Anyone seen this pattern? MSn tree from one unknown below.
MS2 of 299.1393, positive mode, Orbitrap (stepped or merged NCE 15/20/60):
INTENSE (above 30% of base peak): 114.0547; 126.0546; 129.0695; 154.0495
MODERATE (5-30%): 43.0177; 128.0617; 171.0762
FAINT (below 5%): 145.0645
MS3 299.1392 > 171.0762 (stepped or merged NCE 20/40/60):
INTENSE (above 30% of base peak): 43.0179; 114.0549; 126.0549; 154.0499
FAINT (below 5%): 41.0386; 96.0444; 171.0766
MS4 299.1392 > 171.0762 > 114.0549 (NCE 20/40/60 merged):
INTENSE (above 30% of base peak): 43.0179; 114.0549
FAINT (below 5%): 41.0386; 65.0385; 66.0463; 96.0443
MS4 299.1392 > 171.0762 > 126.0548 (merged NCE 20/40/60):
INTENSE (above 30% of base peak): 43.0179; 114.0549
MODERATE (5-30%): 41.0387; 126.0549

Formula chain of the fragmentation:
C17H19N2O3+ -(C10H8)-> C7H11N2O3+ -(C2H3NO)-> C5H8NO2+
C17H19N2O3+ -(C10H8)-> C7H11N2O3+ -(CH3NO)-> C6H8NO2+
PRECURSOR_TYPE: [M+H]+. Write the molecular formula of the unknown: C17H18N2O3. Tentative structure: Cc1cc(COCC(=O)N2C3CCC2c2ccccc23)no1.
